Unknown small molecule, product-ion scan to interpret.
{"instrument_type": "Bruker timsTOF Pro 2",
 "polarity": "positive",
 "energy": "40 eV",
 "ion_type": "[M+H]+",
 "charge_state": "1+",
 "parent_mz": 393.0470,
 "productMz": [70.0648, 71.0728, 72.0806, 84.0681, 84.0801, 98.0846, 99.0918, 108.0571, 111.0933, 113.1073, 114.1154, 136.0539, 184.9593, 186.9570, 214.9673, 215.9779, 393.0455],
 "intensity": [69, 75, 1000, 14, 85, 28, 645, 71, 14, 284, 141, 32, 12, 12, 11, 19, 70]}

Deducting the [M+H]+ adduct from the precursor gives 393.0470 - 1.0073 = 392.0397 Da.
Allowing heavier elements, C14H21BrN2O4S fits at -2.1 ppm (RDBE 5).
Taking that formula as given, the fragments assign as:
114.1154 C6H14N2+, loss of C8H8BrO4S
113.1073 C6H13N2+, loss of C8H9BrO4S
108.0571 C7H8O+, loss of C7H14BrN2O3S
99.0918 C5H11N2+, loss of C9H11BrO4S
84.0801 C5H10N+, loss of C9H12BrNO4S
72.0806 C4H10N+, loss of C10H12BrNO4S
71.0728 C4H9N+, loss of C10H13BrNO4S
70.0648 C4H8N+, loss of C10H14BrNO4S
Possible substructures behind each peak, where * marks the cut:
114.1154 *N1CCN(CC)CC1
113.1073 *N1CCN(CC)CC1
99.0918 *CN1CCN(*)CC1
Candidate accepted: c1(OC)cc(S(=O)(=O)N2CCN(CC)CC2)c(OC)cc1Br, C14H21BrN2O4S.
